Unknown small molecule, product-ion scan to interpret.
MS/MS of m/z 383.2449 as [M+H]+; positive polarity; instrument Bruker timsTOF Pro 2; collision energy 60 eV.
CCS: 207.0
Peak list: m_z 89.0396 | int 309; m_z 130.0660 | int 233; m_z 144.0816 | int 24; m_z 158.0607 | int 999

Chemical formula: C22H30N4O2
Structure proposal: CC1CCCCN1C(=O)CN1CCN(C(=O)c2cc3ccccc3n2C)CC1
What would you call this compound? 2-[4-(1-methyl-1H-indole-2-carbonyl)piperazin-1-yl]-1-(2-methylpiperidin-1-yl)ethan-1-one
